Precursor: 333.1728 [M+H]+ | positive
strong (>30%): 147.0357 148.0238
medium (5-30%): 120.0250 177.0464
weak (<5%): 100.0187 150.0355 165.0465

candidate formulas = C14H22F2N4O3 (-1.4 ppm), C17H21FN4O2 (+2.0 ppm), C17H24N4OS (-4.7 ppm), C12H27F2N2O4P (-6.4 ppm); 40 CHNOPSFCl formulas within 10 ppm
formula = C17H21FN4O2
smiles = CN(C)C(CNC(=O)Cn1cnc2ccc(F)cc2c1=O)C1CC1
instrument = Bruker timsTOF Pro 2
collision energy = 60 eV
ccs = 174.7
